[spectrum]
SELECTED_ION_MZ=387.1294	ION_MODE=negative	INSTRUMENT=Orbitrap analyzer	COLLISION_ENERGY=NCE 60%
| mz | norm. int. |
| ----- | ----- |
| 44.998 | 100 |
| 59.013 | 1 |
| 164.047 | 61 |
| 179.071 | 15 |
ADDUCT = [M+HCOO]-
FORMULA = C16H22O8
CLASS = Organic oxygen compounds / Organooxygen compounds
SMILES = CCC(=O)c1ccc(OC2OC(CO)C(O)C(O)C2O)c(OC)c1
NAME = Praeroside
